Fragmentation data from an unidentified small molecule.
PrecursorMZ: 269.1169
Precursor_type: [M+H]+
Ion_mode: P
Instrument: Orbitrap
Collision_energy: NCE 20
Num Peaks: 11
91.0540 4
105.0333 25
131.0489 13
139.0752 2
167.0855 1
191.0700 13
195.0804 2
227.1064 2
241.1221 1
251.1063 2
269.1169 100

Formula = C17H16O3
Smiles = COc1cc(C=CC(=O)c2ccccc2)ccc1OC
Name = 3,4-Dimethoxychalcone
